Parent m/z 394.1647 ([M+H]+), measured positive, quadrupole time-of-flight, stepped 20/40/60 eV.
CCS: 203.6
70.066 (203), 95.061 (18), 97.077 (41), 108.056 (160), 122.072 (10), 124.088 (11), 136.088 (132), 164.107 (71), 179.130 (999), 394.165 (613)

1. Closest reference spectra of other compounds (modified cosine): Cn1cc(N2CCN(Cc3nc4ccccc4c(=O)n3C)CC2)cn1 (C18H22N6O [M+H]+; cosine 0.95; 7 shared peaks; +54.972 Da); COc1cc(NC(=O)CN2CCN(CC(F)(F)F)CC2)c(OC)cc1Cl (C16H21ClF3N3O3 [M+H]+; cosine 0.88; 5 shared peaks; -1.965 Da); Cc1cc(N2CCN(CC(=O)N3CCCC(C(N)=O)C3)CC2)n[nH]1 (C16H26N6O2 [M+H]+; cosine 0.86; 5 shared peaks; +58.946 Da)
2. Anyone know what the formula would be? C18H24ClN5O3
3. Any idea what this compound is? N-(4-chloro-2,5-dimethoxyphenyl)-2-[4-(1-methyl-1H-pyrazol-4-yl)piperazin-1-yl]acetamide
4. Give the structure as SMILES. C1CN(c2cnn(C)c2)CCN1CC(=O)Nc1cc(OC)c(Cl)cc1OC
